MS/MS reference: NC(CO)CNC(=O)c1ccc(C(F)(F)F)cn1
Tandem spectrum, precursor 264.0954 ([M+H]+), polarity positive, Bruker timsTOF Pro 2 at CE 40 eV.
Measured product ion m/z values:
abundant (30-100%): 146.0219 [C6H3F3N+] | less abundant (5-30%): 164.0324 173.0328 [C7H4F3N2+] 174.0169 [C7H3F3NO+] | low abundance (0-5%): 126.0159 203.0437 [C8H6F3N2O+] 246.0869 [C10H11F3N3O+]
